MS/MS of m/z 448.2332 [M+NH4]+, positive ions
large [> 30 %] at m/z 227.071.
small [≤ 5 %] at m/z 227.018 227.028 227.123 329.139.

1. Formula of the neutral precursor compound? C24H30O7
2. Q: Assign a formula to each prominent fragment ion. 227.071 C14H11O3+
3. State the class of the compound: Coumarins and derivatives / Furanocoumarins
4. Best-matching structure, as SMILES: c1cc2c(c3oc(=O)ccc13)C(OC(=O)CC(C)C)C(C(C)(C)OC(=O)CC(C)C)O2
5. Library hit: Athamantin
6. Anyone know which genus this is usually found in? Peucedanum
7. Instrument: Orbitrap ID-X
8. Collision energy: NCE 15
